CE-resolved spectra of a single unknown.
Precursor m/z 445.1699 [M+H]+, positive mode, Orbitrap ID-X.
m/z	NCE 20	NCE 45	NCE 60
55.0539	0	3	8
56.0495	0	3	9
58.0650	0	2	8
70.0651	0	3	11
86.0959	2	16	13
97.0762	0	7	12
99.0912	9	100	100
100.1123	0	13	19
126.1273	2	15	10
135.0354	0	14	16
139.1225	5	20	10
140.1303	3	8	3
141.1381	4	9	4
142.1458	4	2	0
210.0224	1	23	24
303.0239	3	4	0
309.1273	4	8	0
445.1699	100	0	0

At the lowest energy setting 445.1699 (C22H26FN4O3S+) is the base peak; at the highest, 99.0912 (C5H11N2+) is.
{"fragments": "139.1225 C8H15N2+, 135.0354 C7H4FN2+, 126.1273 C8H16N+, 100.1123 C6H14N+, 99.0912 C5H11N2+, 97.0762 C5H9N2+, 86.0959 C5H12N+, 70.0651 C4H8N+", "formula": "C22H25FN4O3S", "smiles": "CCCCN1CCN(S(=O)(=O)c2ccccc2-c2nc(-c3ccc(F)cc3)no2)CC1", "name": "1-BUTYL-4-{2-[3-(4-FLUOROPHENYL)-1,2,4-OXADIAZOL-5-YL]BENZENESULFONYL}PIPERAZINE"}
